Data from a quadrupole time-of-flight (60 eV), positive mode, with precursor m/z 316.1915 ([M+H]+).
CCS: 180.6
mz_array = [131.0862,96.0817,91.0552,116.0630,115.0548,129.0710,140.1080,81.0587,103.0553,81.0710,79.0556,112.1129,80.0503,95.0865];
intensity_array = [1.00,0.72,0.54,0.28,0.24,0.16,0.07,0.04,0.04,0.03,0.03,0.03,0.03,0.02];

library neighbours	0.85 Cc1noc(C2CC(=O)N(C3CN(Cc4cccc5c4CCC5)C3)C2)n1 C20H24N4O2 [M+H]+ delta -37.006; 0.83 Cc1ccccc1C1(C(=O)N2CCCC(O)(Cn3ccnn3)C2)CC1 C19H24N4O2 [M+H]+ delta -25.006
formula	C19H25NO3
smiles	O=C(O)CCC1CCCN(C(=O)Cc2ccc3c(c2)CCC3)C1
